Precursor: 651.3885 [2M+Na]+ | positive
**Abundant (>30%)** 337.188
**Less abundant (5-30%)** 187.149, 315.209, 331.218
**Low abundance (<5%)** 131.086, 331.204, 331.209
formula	C19H26N2O2
fragments	337.188 C19H26N2NaO2+, 187.149 C14H19+
name	N-{cyclopropyl[4-(2-methylpropyl)phenyl]methyl}-5-oxopyrrolidine-2-carboxamide
smiles	CC(C)Cc1ccc(C(NC(=O)C2CCC(=O)N2)C2CC2)cc1
instrument	Bruker timsTOF Pro 2
collision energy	stepped 20/40/60 eV
ccs	264.8
